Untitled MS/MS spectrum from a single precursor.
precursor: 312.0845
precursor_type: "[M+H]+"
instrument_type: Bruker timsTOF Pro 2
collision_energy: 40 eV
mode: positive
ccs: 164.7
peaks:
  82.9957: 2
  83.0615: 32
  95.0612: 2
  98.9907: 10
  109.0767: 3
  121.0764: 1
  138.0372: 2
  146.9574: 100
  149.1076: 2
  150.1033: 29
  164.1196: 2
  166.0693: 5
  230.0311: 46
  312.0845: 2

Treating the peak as [M+H]+ leaves a neutral of 312.0845 - 1.0073 = 311.0772 Da.
formula_candidates=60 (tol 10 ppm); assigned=C13H17N3O2S2; error=+3.2 ppm; rdbe=7
Annotated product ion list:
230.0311 C9H12NO2S2+, loss of C4H6N2
150.1033 C8H12N3+, loss of C5H6O2S2
146.9574 C4H3O2S2+, loss of C9H15N3
109.0767 C6H9N2+, loss of C7H9NO2S2
83.0615 C4H7N2+, loss of C9H11NO2S2
Substructures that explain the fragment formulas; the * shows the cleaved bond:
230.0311 *C1CCCCN1S(=O)(=O)c1cccs1
150.1033 *N1CCCCC1c1ccnn1*
146.9574 *S(=O)(=O)c1cccs1
109.0767 *CC(*)c1ccnn1C
Identified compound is 2-(1-methyl-1H-pyrazol-5-yl)-1-(thiophene-2-sulfonyl)piperidine; C13H17N3O2S2; Cn1nccc1C1CCCCN1S(=O)(=O)c1cccs1
